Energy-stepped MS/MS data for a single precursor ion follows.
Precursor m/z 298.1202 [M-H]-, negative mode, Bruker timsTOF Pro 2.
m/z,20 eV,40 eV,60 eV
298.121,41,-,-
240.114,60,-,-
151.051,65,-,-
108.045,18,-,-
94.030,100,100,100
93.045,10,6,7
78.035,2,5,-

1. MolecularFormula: C16H17N3O3
2. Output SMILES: C1COC(c2cccnc2)C1NC(=O)COc1cccnc1
